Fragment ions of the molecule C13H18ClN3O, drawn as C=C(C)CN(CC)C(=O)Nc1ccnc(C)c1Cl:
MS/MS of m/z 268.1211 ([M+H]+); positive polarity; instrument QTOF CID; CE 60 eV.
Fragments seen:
m/z | Abundance
:-: | :-:
98.0607 | 11
99.9952 | 21
105.0451 | 29
124.9910 | 17
133.0402 | 11
143.0376 | 21
168.0092 | 14
169.0169 | 100
CCS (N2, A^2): 159.8
